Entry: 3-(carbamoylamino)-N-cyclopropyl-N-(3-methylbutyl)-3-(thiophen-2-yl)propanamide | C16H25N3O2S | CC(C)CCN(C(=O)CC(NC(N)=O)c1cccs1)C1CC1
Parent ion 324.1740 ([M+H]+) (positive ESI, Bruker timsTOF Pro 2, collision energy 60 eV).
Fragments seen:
(187.090 3); (149.041 3); (137.006 22) "C7H5OS+"; (128.144 4) "C8H18N+"; (115.055 3); (112.023 100) "C5H6NS+"; (109.011 82) "C6H5S+"; (105.071 3); (103.053 5); (99.005 3); (98.060 21) "C5H8NO+"; (97.011 24) "C5H5S+"; (92.050 4) "C6H6N+"; (91.055 5) "C7H7+"; (85.011 35) "C4H5S+"; (70.065 21) "C4H8N+"; (68.059 3); (65.039 4) "C5H5+"
CCS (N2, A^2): 180.3
